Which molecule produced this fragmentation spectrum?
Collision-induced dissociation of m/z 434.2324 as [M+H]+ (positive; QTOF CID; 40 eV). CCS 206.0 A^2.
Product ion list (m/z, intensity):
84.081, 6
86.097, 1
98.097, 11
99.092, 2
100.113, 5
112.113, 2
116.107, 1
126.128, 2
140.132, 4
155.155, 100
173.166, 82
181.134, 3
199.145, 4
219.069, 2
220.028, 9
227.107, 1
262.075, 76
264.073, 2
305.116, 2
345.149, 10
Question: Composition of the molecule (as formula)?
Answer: C22H32ClN5O2
Question: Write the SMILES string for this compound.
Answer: CC(C)c1c(NC(=O)N2CCN(CC(C)(C)O)C(C)C2)cnn1-c1ccccc1Cl
